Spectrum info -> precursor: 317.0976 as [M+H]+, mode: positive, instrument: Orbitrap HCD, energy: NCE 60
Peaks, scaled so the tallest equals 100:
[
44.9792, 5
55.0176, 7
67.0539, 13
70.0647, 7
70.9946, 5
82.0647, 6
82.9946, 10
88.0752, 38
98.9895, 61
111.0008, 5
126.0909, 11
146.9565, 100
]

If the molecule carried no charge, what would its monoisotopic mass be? 316.0915. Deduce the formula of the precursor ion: C13H21N2O3S2+. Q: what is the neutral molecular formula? C13H20N2O3S2. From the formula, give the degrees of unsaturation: 5. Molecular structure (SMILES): O=S(=O)(NCC1(N2CCOCC2)CCC1)c1cccs1.
